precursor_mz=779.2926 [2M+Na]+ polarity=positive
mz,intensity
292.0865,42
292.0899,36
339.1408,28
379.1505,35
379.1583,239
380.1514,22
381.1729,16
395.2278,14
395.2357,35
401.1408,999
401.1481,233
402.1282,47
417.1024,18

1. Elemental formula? C18H20F2N4O3
2. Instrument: Bruker timsTOF Pro 2
3. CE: 40 eV
4. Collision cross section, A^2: 267.1
